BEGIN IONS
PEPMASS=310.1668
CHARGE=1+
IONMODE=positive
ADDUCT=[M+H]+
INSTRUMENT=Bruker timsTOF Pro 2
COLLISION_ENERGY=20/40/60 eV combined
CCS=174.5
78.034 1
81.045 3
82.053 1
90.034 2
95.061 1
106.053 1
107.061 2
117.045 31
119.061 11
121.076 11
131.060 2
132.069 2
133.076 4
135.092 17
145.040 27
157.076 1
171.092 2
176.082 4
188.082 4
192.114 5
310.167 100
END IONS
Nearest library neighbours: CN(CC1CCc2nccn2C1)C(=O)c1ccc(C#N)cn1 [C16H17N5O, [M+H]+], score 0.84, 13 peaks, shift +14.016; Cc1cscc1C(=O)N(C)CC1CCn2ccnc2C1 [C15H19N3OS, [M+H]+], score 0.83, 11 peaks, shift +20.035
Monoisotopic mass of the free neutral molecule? 309.1590
So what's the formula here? C17H19N5O
Identify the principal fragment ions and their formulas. 145.040 C8H5N2O+; 135.092 C8H11N2+; 121.076 C7H9N2+; 119.061 C7H7N2+; 117.045 C7H5N2+
Top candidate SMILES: C1C(CN(C)C(=O)c2cccc3nccn23)CCc2nccn21
